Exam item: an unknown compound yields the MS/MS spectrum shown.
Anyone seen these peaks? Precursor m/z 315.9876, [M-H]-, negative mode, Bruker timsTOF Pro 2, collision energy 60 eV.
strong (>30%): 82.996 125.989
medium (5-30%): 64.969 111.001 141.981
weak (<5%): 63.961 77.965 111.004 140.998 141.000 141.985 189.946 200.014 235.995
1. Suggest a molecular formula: C12H12ClNO3S2
2. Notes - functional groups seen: methoxy, sulfonamide, benzene ring, thiophene, aryl chloride
3. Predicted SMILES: COc1cc(S(=O)(=O)NCc2cccs2)ccc1Cl
